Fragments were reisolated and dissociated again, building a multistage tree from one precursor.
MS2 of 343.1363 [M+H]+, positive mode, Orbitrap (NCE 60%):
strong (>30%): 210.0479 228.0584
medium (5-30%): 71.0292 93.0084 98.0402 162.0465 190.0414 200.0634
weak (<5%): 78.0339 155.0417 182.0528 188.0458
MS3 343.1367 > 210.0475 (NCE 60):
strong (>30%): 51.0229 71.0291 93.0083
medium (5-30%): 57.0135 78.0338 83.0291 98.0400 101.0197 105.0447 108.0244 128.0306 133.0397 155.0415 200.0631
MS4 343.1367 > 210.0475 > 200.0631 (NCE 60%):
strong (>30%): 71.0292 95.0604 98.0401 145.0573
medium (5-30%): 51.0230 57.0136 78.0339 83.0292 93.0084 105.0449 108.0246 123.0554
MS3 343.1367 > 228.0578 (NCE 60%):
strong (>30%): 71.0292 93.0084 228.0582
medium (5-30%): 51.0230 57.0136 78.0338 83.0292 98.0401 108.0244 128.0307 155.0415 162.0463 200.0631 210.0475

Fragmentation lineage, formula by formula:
C18H17F2N4O+ -(C9H11N)-> C9H6F2N3O+
C18H17F2N4O+ -(C6H10FN)-> C12H7FN3O+
{"formula": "C18H16F2N4O", "smiles": "Cc1cc(C(F)F)n2ncc(C(=O)N3CCc4ccccc4C3)c2n1"}
